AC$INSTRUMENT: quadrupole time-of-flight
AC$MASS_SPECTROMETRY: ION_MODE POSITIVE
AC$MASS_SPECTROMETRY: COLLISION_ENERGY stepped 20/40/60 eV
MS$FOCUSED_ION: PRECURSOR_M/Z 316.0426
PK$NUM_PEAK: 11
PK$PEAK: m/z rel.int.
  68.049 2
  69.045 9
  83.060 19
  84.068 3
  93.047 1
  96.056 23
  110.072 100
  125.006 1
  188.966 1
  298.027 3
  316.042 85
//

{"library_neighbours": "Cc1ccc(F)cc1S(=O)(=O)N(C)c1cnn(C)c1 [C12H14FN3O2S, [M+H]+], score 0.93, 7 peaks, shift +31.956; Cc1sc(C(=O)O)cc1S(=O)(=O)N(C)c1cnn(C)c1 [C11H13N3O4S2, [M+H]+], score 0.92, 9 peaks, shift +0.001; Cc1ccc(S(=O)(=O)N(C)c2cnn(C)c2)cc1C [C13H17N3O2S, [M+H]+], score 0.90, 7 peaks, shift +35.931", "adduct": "[M+H]+", "formula": "C11H13N3O4S2", "precursor_ion": "C11H14N3O4S2+", "fragments": "110.072 C5H8N3+, 96.056 C4H6N3+, 83.060 C4H7N2+, 69.045 C3H5N2+", "smiles": "Cc1cc(S(=O)(=O)N(C)c2cnn(C)c2)sc1C(=O)O"}
